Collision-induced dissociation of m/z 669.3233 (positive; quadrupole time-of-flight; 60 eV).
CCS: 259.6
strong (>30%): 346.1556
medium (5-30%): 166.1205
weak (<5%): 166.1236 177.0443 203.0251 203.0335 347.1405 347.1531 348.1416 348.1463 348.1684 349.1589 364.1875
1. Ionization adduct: [2M+Na]+
2. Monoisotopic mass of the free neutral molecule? 323.1667
3. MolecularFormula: C16H25N3O2S
4. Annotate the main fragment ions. 346.1556 C16H25N3NaO2S+; 166.1205 C8H17NNaO+
5. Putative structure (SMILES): CC(C)C1OCCC1CNC(=O)NC(c1nccs1)C1CC1
